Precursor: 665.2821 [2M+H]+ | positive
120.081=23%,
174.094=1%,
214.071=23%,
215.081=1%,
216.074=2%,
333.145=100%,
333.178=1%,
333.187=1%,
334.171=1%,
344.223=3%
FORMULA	C17H20N2O5
FRAGMENTS	333.145 C17H21N2O5+, 214.071 C9H12NO5+, 120.081 C8H10N+
RDBE	9
SMILES	Cc1ccc(N2CC(C(=O)N3CCOC(C(=O)O)C3)CC2=O)cc1
INSTRUMENT	Bruker timsTOF Pro 2
COLLISION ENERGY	40 eV
CCS	247.4
